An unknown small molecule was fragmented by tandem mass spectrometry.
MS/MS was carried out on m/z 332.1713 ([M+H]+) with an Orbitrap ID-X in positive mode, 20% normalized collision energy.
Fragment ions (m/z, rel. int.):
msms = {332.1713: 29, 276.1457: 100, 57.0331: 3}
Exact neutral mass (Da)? 331.1644
Ion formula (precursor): C16H22N5O3+
Note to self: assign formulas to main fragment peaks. 276.1457 C13H18N5O2+
What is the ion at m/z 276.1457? C13H18N5O2+
Product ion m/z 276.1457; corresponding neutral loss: C3H4O
Chemical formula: C16H21N5O3
Rings/DBs: 9
Detected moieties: amide, methoxy, pyridine, piperazine
Putative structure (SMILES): CCc1nc(-c2ccc(N3CCN(C(=O)COC)CC3)nc2)no1
